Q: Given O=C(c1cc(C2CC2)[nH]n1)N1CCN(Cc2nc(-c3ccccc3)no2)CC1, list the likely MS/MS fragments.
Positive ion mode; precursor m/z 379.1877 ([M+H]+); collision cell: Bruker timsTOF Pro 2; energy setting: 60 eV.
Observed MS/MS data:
peak_mz	Height	annotation
77.039	0.21	C6H5+
98.085	0.05	C5H10N2+
99.092	0.06	C5H11N2+
134.072	0.16	C7H8N3+
135.056	1.00	C7H7N2O+
178.098	0.10	C9H12N3O+
204.114	0.05	C11H14N3O+
